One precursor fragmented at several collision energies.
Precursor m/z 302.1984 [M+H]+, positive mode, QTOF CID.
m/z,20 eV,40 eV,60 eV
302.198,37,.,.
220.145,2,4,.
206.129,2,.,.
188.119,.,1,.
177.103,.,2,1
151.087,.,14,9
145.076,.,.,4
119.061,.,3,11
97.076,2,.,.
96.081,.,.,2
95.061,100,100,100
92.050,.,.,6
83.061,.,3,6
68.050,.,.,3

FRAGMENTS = 151.087 C8H11N2O+, 119.061 C7H7N2+, 95.061 C5H7N2+
FORMULA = C16H23N5O
SMILES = COCc1nccc(C2CCCN(Cc3cncn3C)C2)n1
NAME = 2-(methoxymethyl)-4-{1-[(1-methyl-1H-imidazol-5-yl)methyl]piperidin-3-yl}pyrimidine
